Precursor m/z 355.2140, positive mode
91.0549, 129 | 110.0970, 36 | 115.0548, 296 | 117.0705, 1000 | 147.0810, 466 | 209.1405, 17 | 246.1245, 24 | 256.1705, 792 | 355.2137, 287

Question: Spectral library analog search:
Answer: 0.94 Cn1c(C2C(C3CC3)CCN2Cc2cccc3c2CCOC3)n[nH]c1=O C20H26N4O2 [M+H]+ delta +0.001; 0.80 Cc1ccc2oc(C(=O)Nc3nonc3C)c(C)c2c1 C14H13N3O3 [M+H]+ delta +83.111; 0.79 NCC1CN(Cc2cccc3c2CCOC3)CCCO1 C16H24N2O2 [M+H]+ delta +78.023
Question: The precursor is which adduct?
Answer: [M+H]+
Question: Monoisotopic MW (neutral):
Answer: 354.2056
Question: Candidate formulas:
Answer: C17H35FO2S2 (+1.3 ppm), C20H26N4O2 (+3.2 ppm), C17H30ClF3N2 (+5.0 ppm), C15H26F4N4O (+6.9 ppm), C10H30N10S2 (-8.2 ppm); 37 CHNOPSFCl formulas within 10 ppm
Question: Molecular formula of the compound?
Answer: C20H26N4O2
Question: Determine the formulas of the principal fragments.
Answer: 256.1705 C17H22NO+, 147.0810 C10H11O+, 117.0705 C9H9+
Question: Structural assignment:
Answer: c12cc(CN3CCC(C4CC4)C3c3n[nH]c(=O)n3C)ccc1CCOC2
Question: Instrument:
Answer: Bruker timsTOF Pro 2
Question: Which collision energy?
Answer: stepped 20/40/60 eV
Question: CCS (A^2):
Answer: 185.2
